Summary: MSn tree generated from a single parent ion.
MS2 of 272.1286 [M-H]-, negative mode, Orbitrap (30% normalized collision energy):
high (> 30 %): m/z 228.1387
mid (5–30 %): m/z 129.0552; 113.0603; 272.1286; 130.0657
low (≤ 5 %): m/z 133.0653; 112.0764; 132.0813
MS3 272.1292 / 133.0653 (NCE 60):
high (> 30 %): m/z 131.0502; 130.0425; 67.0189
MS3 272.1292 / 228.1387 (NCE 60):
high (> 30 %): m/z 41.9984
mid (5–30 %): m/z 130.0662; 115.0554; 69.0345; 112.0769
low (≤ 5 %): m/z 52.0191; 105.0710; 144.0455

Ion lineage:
C16H18NO3-, minus C7H9NO2 gives C9H9O-
C16H18NO3-, minus CO2 gives C15H18NO-
FORMULA	C16H19NO3
SMILES	CCC1(C(=O)N2CCc3c(cccc3C(=O)O)C2)CC1
